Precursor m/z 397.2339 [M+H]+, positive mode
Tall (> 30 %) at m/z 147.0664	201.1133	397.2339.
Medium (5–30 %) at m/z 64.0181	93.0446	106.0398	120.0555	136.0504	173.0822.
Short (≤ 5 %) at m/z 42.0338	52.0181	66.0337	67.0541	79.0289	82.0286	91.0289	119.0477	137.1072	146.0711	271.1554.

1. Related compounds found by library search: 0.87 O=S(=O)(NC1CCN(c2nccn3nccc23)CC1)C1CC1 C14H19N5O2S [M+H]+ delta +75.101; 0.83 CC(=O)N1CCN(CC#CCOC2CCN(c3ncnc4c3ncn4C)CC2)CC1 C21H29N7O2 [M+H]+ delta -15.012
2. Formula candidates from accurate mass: C18H32ClF3N4 (-0.3 ppm), C21H28N6O2 (-1.9 ppm), C12H30FN10O2P (-2.2 ppm), C14H33N6O5P (+4.1 ppm); 32 CHNOPSFCl formulas within 5 ppm
3. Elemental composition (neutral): C21H28N6O2
4. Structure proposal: CC(=O)N1CCN(CC#CCOC2CCN(c3nccn4nccc34)CC2)CC1
5. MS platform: Orbitrap ID-X, MSn scans merged into one pseudo-MS2
6. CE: merged NCE 20/40/45/60
